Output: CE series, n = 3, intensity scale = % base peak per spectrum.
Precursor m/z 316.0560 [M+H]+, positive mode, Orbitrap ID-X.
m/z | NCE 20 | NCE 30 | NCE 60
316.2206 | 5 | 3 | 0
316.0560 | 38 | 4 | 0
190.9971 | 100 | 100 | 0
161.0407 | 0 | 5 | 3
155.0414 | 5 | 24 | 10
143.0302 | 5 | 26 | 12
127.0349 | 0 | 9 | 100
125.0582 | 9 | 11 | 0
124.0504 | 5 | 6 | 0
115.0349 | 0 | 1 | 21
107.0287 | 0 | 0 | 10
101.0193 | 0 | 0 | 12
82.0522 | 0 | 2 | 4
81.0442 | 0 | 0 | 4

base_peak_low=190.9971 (C7H5F2O2S+); base_peak_high=127.0349 (C7H5F2+)
Note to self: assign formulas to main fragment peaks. 190.9971 C7H5F2O2S+; 127.0349 C7H5F2+; 125.0582 C5H7N3O+; 115.0349 C6H5F2+
Formula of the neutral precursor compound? C12H11F2N3O3S
Assigned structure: Cc1cc(F)c(S(=O)(=O)Nc2nnc(C3CC3)o2)cc1F
